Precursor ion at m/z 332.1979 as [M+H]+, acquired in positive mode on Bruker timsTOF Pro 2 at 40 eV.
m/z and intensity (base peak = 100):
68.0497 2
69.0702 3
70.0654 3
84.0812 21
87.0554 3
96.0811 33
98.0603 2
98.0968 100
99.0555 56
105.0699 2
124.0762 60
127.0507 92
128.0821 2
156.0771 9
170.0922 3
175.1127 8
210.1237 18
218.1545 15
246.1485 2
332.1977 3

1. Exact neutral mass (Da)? 331.1896
2. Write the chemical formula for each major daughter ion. 218.1545 C14H20NO+, 210.1237 C10H16N3O2+, 127.0507 C5H7N2O2+, 124.0762 C7H10NO+, 99.0555 C4H7N2O+, 98.0968 C6H12N+, 96.0811 C6H10N+, 84.0812 C5H10N+
3. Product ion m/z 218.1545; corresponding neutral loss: C4H6N2O2
4. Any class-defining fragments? 84.0812 = tetrahydropyridinium (piperidine type)
5. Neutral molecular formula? C18H25N3O3
6. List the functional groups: amide; tertiary amine; urea; benzene ring; piperidine
7. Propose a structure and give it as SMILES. Cc1cccc(C)c1OC1CCN(CC(=O)N2CCNC2=O)CC1
